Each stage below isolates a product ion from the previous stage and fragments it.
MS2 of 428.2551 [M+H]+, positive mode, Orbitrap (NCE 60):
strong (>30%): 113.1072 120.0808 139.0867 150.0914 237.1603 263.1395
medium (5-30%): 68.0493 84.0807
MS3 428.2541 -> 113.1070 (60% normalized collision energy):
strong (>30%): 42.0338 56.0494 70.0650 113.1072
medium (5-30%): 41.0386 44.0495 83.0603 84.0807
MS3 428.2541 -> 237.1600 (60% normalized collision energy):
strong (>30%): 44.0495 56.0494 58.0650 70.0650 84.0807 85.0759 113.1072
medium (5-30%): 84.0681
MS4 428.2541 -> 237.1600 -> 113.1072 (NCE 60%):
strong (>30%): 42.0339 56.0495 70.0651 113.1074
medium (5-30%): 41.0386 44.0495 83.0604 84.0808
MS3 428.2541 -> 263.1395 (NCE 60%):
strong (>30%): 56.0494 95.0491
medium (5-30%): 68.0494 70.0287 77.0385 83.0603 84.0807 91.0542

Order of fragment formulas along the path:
C24H34N3O4+ -(C18H21NO4)-> C6H13N2+
C24H34N3O4+ -(C11H13NO2)-> C13H21N2O2+ -(C7H8O2)-> C6H13N2+
C24H34N3O4+ -(C10H15NO)-> C14H19N2O3+
Which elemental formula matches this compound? C24H33N3O4. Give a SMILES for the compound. COc1ccccc1OCCN1CCN(C(=O)CC2(n3cccc3)CCOCC2)CC1. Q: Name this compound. EiM08-39186.
